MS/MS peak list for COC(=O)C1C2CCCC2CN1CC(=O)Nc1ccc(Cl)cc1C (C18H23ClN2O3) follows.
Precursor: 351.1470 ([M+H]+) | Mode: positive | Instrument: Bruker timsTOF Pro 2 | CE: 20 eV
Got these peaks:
strong (>30%): 182.1182 291.1262 351.1473
medium (5-30%): 154.1231
CCS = 185.5
